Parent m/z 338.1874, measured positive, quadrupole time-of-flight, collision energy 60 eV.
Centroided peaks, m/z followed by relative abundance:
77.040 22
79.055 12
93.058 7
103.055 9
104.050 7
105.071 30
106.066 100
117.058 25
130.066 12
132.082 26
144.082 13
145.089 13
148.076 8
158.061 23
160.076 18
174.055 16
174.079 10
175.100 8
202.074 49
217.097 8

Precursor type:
[M+H]+
So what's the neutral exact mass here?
337.1790
The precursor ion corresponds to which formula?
C20H24N3O2+
Q: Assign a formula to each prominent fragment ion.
202.074 C11H10N2O2+; 132.082 C9H10N+; 117.058 C8H7N+; 106.066 C7H8N+; 105.071 C8H9+
Identify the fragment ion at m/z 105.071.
C8H9+
Going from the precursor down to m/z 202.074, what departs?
C9H14N
Can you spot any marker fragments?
77.040 = phenyl
Predicted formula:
C20H23N3O2
Anyone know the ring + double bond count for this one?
11
What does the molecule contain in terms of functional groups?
lactam, urea, benzene ring
Which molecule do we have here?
1-(2,6-dimethylphenyl)-3-methyl-3-(2-oxo-1-phenylpyrrolidin-3-yl)urea
Best-matching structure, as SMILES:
Cc1cccc(C)c1NC(=O)N(C)C1CCN(c2ccccc2)C1=O
